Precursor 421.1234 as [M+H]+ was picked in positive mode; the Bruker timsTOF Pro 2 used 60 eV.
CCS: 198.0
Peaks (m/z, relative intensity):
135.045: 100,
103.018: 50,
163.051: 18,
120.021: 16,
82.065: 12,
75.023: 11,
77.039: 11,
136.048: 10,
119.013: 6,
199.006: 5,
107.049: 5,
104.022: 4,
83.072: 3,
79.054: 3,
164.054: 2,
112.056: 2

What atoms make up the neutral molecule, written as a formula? C20H21FN2O5S. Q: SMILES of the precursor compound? COC(=O)c1ccc(S(=O)(=O)N2CCC(C(=O)Nc3ccc(F)cc3)CC2)cc1.
